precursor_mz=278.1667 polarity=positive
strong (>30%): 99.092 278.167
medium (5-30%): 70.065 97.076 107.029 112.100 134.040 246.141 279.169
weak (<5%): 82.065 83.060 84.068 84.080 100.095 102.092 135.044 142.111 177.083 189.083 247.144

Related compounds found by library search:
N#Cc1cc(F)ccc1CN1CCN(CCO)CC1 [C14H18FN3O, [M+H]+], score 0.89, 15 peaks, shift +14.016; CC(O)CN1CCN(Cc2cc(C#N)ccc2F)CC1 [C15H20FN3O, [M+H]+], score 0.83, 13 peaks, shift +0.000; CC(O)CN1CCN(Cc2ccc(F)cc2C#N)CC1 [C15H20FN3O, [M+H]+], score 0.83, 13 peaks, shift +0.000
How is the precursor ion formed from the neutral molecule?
[M+H]+
Formula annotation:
C15H20FN3O
Note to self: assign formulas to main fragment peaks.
134.040 C8H5FN+, 112.100 C6H12N2+, 99.092 C5H11N2+
Groups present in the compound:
methoxy; tertiary amine; nitrile; benzene ring; piperazine; aryl fluoride
Annotated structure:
COCCN1CCN(Cc2ccc(F)cc2C#N)CC1
Instrument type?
Bruker timsTOF Pro 2
Which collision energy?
20/40/60 eV combined
CCS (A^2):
164.0
